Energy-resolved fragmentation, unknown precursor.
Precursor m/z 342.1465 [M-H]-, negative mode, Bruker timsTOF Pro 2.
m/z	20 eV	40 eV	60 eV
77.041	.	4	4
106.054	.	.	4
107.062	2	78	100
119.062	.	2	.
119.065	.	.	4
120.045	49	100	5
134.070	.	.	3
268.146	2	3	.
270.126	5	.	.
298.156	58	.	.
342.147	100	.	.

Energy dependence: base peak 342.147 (C18H20N3O4-) at low CE -> 107.062 (C6H7N2-) at high CE.
Q: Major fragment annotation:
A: 298.156 C17H20N3O2-, 120.045 C7H6NO-, 107.062 C6H7N2-
Q: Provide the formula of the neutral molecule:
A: C18H21N3O4
Q: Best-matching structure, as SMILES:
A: CCn1nccc1C1OCCC1CNC(=O)c1cccc(C(=O)O)c1
